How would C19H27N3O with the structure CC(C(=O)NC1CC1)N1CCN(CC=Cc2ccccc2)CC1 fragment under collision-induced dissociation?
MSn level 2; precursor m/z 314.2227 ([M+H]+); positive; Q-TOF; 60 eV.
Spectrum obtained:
strong (>30%): 115.054 117.070 91.054
medium (5-30%): 82.065
weak (<5%): 83.061 114.092 67.041 84.069 113.107
